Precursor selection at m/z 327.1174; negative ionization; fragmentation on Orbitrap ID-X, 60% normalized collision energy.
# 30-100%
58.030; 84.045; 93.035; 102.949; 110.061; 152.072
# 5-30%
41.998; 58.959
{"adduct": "[M-H]-", "formula": "C18H20N2O2S", "smiles": "S(CCC(=O)NCc1ccc(C)o1)Cc1c[nH]c2ccccc12"}
